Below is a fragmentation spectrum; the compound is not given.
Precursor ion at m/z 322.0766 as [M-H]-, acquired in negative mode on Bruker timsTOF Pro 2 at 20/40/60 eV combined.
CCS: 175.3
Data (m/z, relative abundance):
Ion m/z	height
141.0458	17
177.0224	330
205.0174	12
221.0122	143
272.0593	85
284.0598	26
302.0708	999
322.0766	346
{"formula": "C15H15ClFN3O2", "name": "[(2S,4S)-1-[5-(2-chlorophenyl)-1H-pyrazole-3-carbonyl]-4-fluoropyrrolidin-2-yl]methanol", "smiles": "C(=O)(c1cc(-c2ccccc2Cl)[nH]n1)N1CC(F)CC1CO"}
